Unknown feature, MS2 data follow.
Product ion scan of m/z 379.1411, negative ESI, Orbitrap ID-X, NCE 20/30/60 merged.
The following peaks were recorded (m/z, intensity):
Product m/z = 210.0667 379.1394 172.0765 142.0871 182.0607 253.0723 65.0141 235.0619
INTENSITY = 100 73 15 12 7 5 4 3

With [M-H]- as the ion type, we get M = 379.1411 + 1.0073 = 380.1484.
Of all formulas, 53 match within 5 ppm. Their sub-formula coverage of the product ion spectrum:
C20H20N4O4 -0.2 ppm, 100%
C10H18F2N10O4 +0.8 ppm, 100%
C13H20N10O2S -2.0 ppm, 98%
C14H21N8O3P +2.5 ppm, 100%
Tie-break: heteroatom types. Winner C20H20N4O4 (-0.2 ppm, RDBE 13); runner-up C10H18F2N10O4 needs more element kinds.
Fragment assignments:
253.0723 C13H9N4O2-, loss of C7H10O2
210.0667 C12H8N3O-, loss of C8H11NO3
142.0871 C7H12NO2-, loss of C13H7N3O2
Interpreted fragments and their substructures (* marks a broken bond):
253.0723 *NC(=O)c1c[nH]n2c(=O)cc(-c3ccccc3)nc12
210.0667 *c1c[nH]n2c(=O)cc(-c3ccccc3)nc12
142.0871 *NC1CCCCC1C(=O)O
The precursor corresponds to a C20H20N4O4 species with structure O=C(NC1CCCCC1C(=O)O)c1c[nH]n2c(=O)cc(-c3ccccc3)nc12.
Note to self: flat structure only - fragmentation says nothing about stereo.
